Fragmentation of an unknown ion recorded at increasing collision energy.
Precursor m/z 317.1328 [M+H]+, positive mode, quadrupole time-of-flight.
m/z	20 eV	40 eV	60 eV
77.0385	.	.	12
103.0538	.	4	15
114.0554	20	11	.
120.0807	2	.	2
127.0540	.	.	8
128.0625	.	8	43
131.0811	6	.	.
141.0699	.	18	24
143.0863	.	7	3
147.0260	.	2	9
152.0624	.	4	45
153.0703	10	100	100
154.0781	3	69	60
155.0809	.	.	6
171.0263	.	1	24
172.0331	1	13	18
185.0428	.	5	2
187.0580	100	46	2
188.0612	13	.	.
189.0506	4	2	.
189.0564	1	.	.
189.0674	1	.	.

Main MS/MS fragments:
187.0580 C12H11S+, 114.0554 C5H8NO2+, 103.0538 C8H7+, 77.0385 C6H5+
What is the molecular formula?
C17H20N2O2S
Name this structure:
3-acetamido-N-[2-phenyl-1-(thiophen-2-yl)ethyl]propanamide
Deduced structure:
s1cccc1C(Cc1ccccc1)NC(=O)CCNC(C)=O
